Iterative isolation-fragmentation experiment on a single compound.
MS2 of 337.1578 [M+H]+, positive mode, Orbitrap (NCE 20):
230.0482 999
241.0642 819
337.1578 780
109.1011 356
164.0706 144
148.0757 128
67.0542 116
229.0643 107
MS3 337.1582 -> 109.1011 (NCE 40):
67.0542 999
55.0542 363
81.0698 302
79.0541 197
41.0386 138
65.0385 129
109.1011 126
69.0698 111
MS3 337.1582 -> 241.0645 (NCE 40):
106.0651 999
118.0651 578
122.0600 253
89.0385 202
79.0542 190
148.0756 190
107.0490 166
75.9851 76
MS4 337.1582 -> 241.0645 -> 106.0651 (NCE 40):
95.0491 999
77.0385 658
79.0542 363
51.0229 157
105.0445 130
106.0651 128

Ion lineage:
C17H25N2O3S+ -(C9H12N2O3S)-> C8H13+
C17H25N2O3S+ -(C7H12)-> C10H13N2O3S+ -(C3H5NO3S)-> C7H8N+
1. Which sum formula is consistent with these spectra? C17H24N2O3S
2. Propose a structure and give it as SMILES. CC(=O)NCc1ccc(S(=O)(=O)N2CC3(CCCCC3)C2)cc1
3. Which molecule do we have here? N-[(4-{2-azaspiro[3.5]nonane-2-sulfonyl}phenyl)methyl]acetamide
